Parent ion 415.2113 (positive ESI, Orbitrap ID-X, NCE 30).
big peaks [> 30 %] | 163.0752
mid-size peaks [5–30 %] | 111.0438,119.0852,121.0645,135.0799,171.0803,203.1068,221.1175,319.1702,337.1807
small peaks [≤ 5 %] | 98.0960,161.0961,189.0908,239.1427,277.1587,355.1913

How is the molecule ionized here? [M+H]+. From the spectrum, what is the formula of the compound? C24H30O6. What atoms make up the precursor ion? C24H31O6+. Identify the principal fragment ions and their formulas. 319.1702 C22H23O2+, 221.1175 C13H17O3+, 203.1068 C13H15O2+, 171.0803 C12H11O+, 163.0752 C10H11O2+, 135.0799 C9H11O+, 121.0645 C8H9O+, 119.0852 C9H11+. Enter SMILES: COC(=O)C1CC2=CC(=O)CCC2(C)C23OC2CC2(C)C(CCC24CCC(=O)O4)C13. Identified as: Eplerenone.
